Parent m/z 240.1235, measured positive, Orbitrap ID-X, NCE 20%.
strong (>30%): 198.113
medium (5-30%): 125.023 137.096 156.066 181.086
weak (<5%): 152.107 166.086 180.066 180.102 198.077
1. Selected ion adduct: [M+H]+
2. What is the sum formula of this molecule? C12H17NO4
3. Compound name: Campyrone C
4. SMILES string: COc1cc(C(NC(C)=O)C(C)C)oc(=O)c1
